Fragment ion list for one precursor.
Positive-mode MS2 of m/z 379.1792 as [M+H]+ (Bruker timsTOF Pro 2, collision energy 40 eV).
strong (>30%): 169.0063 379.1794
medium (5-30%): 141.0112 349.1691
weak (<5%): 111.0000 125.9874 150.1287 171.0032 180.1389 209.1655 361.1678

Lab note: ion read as [M+H]+, so M = 379.1792 - 1.0073 = 378.1719 Da.
Within 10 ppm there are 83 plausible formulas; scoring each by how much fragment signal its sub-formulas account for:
C16H28FN2O5P -0.2 ppm, 100%
C13H27ClN8OS +0.6 ppm, 100%
C15H24F2N4O5 +1.2 ppm, 100%
C18H26N4O3S -1.7 ppm, 100%
C20H27ClN2O3 +2.4 ppm, 98%
Spectrum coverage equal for C20H27ClN2O3 and C15H24F2N4O5. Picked C20H27ClN2O3, +2.4 ppm, RDBE 8.
Explained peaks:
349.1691 C19H26ClN2O2+, loss of formaldehyde (CH2O)
169.0063 C8H6ClO2+, loss of C12H22N2O
141.0112 C7H6ClO+, loss of C13H22N2O2
Substructure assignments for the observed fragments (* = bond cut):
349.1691 *c1cc(C(=O)N2CCC3(CC2)CN(CC)C2COCC23)ccc1Cl
169.0063 *C(=O)c1ccc(Cl)c(OC)c1
141.0112 *c1ccc(Cl)c(OC)c1
The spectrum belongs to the C20H27ClN2O3 compound CCN1CC2(CCN(C(=O)c3ccc(Cl)c(OC)c3)CC2)C2COCC21.
